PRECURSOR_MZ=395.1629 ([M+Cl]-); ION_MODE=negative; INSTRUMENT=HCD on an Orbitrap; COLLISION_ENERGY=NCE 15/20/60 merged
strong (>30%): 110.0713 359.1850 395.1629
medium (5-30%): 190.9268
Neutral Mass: 360.1950
Precursor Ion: C22H24ClN4O-
Fragments: 359.1850 C22H23N4O-, 110.0713 C5H8N3-
Neutral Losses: ClH (hydrogen chloride) to 359.1850
Formula: C22H24N4O
Rdbe: 13
Class: Benzene and substituted derivatives / Diphenylmethanes
Groups: amide; tertiary amine; benzene ring; imidazole
Smiles: O=C(NCCc1cnc[nH]1)C1CN(C(c2ccccc2)c2ccccc2)C1
